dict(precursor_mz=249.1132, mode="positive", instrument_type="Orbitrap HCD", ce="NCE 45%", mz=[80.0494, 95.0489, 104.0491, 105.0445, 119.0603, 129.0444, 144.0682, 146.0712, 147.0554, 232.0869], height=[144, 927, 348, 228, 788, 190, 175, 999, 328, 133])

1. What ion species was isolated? [M+H]+
2. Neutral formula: C15H12N4
3. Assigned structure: c1ccc(N=Nc2nc3ccccc3nc2C)cc1
